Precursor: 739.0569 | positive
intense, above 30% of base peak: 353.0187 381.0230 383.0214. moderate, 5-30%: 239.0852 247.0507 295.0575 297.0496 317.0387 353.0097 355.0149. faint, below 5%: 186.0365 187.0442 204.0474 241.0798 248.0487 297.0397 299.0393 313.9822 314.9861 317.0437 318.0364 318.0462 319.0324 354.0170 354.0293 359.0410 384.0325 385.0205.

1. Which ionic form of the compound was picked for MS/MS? [2M+Na]+
2. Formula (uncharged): C13H15ClN4O2S2
3. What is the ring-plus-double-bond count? 8
4. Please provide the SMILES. CN(C)S(=O)(=O)c1ccc2c(c1)CCN2Cc1nnsc1Cl
5. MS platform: Bruker timsTOF Pro 2
6. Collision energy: 40 eV
7. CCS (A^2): 256.6
